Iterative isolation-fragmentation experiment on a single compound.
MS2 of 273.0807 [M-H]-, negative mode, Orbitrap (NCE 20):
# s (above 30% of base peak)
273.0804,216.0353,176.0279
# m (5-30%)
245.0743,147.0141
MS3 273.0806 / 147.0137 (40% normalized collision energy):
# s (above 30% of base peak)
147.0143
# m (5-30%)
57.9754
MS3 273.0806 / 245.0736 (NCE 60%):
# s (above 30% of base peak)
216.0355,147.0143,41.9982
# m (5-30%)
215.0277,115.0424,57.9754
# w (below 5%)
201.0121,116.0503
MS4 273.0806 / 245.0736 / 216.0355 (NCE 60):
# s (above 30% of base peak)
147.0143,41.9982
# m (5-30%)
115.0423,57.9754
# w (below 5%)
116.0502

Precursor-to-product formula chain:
C13H13N4OS-, minus N2 gives C13H13N2OS-, minus C2H5 gives C11H8N2OS-
FORMULA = C13H14N4OS
SMILES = O=C(Nc1snnc1-c1ccccc1)C1CCCN1
